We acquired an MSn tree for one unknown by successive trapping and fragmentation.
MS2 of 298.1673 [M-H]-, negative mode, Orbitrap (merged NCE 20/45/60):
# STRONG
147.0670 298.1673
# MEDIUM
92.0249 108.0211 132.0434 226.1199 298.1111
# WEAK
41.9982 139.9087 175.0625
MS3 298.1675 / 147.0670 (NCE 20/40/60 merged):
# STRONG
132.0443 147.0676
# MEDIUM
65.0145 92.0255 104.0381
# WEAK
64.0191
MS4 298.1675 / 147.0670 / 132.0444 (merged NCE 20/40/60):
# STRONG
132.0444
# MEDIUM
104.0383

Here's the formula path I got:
C16H20N5O-, minus C9H13NO gives C7H7N4-, minus CH3 gives C6H4N4-
Predicted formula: C16H21N5O. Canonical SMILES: Cn1ccc(-c2[nH]ncc2C(=O)NC2CC23CCCCC3)n1.
